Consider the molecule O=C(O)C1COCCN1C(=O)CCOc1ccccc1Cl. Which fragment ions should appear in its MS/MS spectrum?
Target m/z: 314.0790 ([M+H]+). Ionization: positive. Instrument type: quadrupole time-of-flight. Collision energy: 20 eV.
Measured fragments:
• 86.0609   23 <C4H8NO+>
• 130.0513   2 <C5H8NO3+>
• 132.0663   100 <C5H10NO3+>
• 141.0109   12 <C7H6ClO+>
• 183.0217   51 <C9H8ClO2+>
• 186.0769   23 <C8H12NO4+>
• 268.0740   37 <C13H15ClNO3+>
• 296.0695   3 <C14H15ClNO4+>
• 314.0792   21 <C14H17ClNO5+>
CCS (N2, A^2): 168.9
